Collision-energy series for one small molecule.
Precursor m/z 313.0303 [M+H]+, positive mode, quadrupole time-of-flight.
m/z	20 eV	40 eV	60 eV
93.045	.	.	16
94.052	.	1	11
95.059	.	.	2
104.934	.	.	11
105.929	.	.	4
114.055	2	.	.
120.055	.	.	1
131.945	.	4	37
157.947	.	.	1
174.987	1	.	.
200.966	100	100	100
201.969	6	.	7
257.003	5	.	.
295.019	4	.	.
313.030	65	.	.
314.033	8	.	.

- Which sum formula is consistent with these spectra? C11H13BrN4O2
- Propose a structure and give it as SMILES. CCc1cnc(NC(=O)c2nn(C)c(C)c2Br)o1
